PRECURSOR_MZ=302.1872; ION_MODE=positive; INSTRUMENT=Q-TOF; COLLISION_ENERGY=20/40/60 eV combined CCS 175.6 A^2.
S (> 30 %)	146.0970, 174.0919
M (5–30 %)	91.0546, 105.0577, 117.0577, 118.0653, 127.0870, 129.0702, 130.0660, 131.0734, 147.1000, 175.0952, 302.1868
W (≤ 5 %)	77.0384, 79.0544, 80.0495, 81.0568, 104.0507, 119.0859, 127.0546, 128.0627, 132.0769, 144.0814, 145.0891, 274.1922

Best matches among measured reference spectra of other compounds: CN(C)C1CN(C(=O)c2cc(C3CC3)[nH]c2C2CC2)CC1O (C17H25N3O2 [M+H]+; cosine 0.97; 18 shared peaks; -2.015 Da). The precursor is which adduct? [M+H]+. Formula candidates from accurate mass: C9H25ClFN7O (+2.0 ppm), C17H23N3O2 (+3.0 ppm), C10H20FN9O (+8.1 ppm), C12H21F2N7 (-9.1 ppm); 16 CHNOPSFCl formulas within 10 ppm. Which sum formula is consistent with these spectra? C17H23N3O2. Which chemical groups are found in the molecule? amide; lactam. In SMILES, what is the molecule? CC1C(=O)NCCCN1C(=O)c1cc(C2CC2)[nH]c1C1CC1.
